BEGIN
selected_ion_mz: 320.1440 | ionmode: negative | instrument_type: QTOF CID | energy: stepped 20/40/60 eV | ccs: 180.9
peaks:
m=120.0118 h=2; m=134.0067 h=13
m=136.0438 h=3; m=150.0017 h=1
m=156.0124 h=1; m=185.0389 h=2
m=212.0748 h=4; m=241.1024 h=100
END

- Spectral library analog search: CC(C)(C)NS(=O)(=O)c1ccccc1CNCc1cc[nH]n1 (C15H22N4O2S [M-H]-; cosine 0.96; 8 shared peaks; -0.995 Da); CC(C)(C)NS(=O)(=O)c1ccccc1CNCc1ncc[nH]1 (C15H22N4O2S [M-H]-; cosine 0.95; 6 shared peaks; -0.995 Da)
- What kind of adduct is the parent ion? [M-H]-
- Molecular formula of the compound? C16H23N3O2S
- Structural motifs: secondary amine; sulfonamide; benzene ring
- SMILES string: CC(C)(C)NS(=O)(=O)c1ccccc1CNCc1ccc[nH]1
